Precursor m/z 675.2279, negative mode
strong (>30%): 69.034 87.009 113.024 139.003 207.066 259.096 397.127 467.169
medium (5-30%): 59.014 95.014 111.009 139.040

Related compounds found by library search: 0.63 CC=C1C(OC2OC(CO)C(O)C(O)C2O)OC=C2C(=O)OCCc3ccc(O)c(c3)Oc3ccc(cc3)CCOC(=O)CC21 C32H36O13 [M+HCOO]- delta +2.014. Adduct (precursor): [M+HCOO]-. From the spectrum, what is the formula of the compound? C32H38O13. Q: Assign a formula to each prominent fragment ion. 113.024 C5H5O3-, 87.009 C3H3O3-, 69.034 C4H5O-. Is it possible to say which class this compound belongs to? Lipids and lipid-like molecules > Prenol lipids > Terpene glycosides. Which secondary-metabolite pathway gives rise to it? Terpenoids / Monoterpenoids / Secoiridoid monoterpenoids. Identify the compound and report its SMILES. C1(OC2OC=C(C(=O)OCCc3ccc(O)cc3)C(CC(=O)OCCc3ccc(O)cc3)C2=CC)OC(CO)C(O)C(O)C1O. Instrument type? Orbitrap ID-X, MSn scans merged into one pseudo-MS2. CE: NCE 15/20/40/60 merged.
